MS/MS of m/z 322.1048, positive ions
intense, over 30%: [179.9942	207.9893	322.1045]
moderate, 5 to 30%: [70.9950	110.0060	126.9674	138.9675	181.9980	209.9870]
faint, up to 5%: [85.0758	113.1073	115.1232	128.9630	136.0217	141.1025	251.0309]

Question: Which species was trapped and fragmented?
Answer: [M+H]+
Question: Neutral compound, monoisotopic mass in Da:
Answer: 321.0970
Question: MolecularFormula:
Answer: C15H19N3OS2
Question: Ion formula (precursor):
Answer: C15H20N3OS2+
Question: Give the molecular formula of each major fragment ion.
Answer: 207.9893 C9H6NOS2+, 181.9980 C7H6N2S2+, 179.9942 C8H6NS2+, 141.1025 C7H13N2O+, 110.0060 C5H4NS+
Question: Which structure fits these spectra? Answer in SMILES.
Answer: Cc1nc(-c2ccsc2)sc1C(=O)N1CCN(C)CC1C
Question: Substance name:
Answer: 2,4-dimethyl-1-[4-methyl-2-(thiophen-3-yl)-1,3-thiazole-5-carbonyl]piperazine
Question: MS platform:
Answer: Bruker timsTOF Pro 2
Question: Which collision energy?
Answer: 20/40/60 eV combined
Question: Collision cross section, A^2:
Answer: 179.4
